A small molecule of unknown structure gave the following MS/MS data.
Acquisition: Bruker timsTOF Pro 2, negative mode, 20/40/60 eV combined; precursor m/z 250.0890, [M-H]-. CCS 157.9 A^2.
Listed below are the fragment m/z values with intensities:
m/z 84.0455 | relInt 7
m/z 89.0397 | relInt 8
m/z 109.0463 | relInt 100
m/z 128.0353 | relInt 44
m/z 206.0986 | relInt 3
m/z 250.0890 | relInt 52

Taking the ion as [M-H]-, the neutral mass is 250.0890 + 1.0073 = 251.0963 Da.
My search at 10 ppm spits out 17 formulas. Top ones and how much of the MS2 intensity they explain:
C13H14FNO3 +2.0 ppm, 100%
C10H15F2NO4 -2.5 ppm, 95%
C11H16F3NS +2.9 ppm, 94%
C8H15ClFN5O +5.4 ppm, 94%
The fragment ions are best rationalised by C13H14FNO3 (delta +2.0 ppm, RDBE 7).
Here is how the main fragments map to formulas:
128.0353 C5H6NO3-, loss of C8H7F
109.0463 C7H6F-, loss of C6H7NO3
89.0397 C7H5-, loss of C6H8FNO3
84.0455 C4H6NO-, loss of C9H7FO2
Substructure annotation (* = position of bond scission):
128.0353 *NC(=O)C1CC1C(=O)O
109.0463 *Cc1cccc(F)c1
89.0397 *Cc1cccc(*)c1
84.0455 *NC(=O)C1CC1*
Formula C13H14FNO3 - structure Fc1cccc(CCNC(=O)C2CC2C(=O)O)c1.
